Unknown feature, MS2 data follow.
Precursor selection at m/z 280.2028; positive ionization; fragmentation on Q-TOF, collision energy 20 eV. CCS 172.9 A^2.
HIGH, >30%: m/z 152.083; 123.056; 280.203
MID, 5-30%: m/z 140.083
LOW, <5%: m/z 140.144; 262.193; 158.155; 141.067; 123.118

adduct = [M+H]+
formula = C15H25N3O2
smiles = CC(C)(C)C1OCCC1CNC(=O)c1c[nH]c(CC)n1
